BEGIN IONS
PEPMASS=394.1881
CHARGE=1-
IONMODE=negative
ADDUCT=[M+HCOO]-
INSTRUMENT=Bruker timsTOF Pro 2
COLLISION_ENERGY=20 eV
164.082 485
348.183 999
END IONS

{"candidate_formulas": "C20H23N5O (-1.0 ppm), C20H28FNOS (+6.7 ppm), C10H26F3N7OS (+7.8 ppm); 29 CHNOPSFCl formulas within 10 ppm", "formula": "C20H23N5O", "fragments": "348.183 C20H22N5O-; 164.082 C8H10N3O-", "neutral_losses": "CH2O2 (formic acid from the adduct) to 348.183", "rdbe": "12", "smiles": "Cc1nc2ccccc2c(N2CC(C(N)=O)C(c3cnn(C)c3)C2)c1C", "name": "(3R,4S)-1-(2,3-dimethylquinolin-4-yl)-4-(1-methyl-1H-pyrazol-4-yl)pyrrolidine-3-carboxamide"}
